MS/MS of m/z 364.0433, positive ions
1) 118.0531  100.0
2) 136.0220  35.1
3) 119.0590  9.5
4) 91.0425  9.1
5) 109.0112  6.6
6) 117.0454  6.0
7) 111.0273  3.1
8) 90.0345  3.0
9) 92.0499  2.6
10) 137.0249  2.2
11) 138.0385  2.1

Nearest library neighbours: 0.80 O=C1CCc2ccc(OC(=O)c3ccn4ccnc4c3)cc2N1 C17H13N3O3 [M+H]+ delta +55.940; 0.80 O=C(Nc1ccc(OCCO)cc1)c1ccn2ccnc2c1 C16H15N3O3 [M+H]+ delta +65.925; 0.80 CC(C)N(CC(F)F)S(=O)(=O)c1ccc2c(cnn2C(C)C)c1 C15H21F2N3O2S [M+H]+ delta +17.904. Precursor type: [M+H]+. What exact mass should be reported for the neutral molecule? 363.0347. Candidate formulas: C15H5N7O5 (+2.2 ppm), C15H13N3O4S2 (+3.5 ppm), C8H13F3N5O4PS (-4.9 ppm), C11H13ClF3NO7 (+7.6 ppm), C13H15Cl2N3O5 (-7.9 ppm); 134 CHNOPSFCl formulas within 10 ppm. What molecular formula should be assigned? C15H13N3O4S2. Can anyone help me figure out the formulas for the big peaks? 136.0220 C7H6NS+, 118.0531 C7H6N2+, 91.0425 C6H5N+. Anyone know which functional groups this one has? carboxylic acid, nitrile, sulfonamide, pyridine, thiophene. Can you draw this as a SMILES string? Cc1ncc(S(=O)(=O)N2CCc3sccc3C2C(=O)O)cc1C#N. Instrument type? Bruker timsTOF Pro 2. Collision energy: 60 eV. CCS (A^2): 184.3.
